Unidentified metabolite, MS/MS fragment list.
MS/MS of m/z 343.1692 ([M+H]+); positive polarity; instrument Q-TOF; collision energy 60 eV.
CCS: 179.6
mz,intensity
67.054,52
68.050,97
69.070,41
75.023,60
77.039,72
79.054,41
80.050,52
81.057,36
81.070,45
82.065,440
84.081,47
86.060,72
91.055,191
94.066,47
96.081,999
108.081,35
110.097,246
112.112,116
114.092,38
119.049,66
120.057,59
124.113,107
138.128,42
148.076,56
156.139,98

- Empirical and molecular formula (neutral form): C16H26N2O4S
- Structure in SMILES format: CCCC1(CO)CCN(CCOc2ccc(S(N)(=O)=O)cc2)C1
- Which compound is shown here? 4-{2-[3-(hydroxymethyl)-3-propylpyrrolidin-1-yl]ethoxy}benzene-1-sulfonamide
